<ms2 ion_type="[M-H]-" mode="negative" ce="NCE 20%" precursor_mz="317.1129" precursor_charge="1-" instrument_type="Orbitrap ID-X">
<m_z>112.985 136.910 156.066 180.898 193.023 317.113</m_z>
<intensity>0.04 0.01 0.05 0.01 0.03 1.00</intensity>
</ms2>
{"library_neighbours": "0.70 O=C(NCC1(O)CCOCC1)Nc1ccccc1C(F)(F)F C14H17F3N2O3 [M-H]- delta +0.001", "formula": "C17H19FN2OS", "smiles": "C1CCCC1CCC(=O)Nc1nc(-c2ccc(F)cc2)cs1"}
